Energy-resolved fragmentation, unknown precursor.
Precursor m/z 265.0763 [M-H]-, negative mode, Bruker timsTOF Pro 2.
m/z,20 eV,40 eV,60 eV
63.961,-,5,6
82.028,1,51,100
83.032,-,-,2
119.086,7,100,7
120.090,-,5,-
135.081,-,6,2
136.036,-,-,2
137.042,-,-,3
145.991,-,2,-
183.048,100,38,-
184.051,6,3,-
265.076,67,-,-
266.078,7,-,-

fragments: 183.048 C9H11O2S-, 119.086 C9H11-
formula: C11H14N4O2S
smiles: Cc1cc(C)c(S(=O)(=O)Nc2ncn[nH]2)c(C)c1
